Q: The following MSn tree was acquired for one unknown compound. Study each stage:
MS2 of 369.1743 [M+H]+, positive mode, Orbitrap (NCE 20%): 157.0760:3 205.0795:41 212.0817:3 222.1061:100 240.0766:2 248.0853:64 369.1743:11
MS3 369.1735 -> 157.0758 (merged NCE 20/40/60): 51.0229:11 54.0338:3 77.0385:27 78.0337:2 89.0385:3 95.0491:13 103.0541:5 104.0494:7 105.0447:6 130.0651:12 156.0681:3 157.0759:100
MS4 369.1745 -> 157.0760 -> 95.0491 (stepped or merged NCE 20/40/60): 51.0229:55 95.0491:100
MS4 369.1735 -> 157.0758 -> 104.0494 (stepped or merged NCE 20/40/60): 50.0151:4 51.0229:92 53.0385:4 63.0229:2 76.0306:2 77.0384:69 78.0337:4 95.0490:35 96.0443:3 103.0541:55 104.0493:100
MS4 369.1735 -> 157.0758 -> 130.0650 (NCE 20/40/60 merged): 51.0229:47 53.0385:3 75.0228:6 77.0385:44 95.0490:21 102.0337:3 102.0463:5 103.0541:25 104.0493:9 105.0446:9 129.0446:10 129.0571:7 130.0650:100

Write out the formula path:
C20H25N4OS+ -(C10H16N2OS)-> C10H9N2+ -(C3H3N)-> C7H6N+
C20H25N4OS+ -(C10H16N2OS)-> C10H9N2+ -(CHN)-> C9H8N+
What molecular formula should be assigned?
C20H24N4OS
Connectivity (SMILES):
n1c(C(CCSC)NC(=O)NCCc2ccccc2)[nH]c2ccccc12
